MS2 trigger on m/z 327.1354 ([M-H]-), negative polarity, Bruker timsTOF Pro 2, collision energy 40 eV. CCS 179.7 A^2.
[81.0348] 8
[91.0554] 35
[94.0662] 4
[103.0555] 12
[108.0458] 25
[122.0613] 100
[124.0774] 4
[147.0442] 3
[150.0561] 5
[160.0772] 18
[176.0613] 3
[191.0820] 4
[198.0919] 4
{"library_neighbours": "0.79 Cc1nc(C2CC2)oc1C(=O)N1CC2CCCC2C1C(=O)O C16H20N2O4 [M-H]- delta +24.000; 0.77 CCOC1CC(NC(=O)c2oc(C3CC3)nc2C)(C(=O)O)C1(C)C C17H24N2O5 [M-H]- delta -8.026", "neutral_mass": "328.1423", "formula": "C18H20N2O4", "smiles": "c1(C)nc(C2CC2)oc1C(=O)N(C)C(Cc1ccccc1)C(=O)O"}
